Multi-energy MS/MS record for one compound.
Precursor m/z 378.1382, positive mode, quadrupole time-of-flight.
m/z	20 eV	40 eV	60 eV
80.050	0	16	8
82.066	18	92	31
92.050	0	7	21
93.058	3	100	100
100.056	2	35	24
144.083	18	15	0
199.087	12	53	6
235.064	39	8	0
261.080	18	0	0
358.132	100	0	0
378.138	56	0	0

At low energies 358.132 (C19H21ClN3O2+) dominates the spectrum; 93.058 (C6H7N+) does so at high energies.
How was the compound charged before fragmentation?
[M+H]+
Peak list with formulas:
358.132 C19H21ClN3O2+, 199.087 C12H11N2O+, 144.083 C7H11FNO+, 100.056 C5H7FN+, 93.058 C6H7N+, 82.066 C5H8N+, 80.050 C5H6N+
Molecular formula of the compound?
C19H21ClFN3O2
SMILES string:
N(C(=O)CC1CCNCC1F)c1ccc(OCc2cccnc2)c(Cl)c1
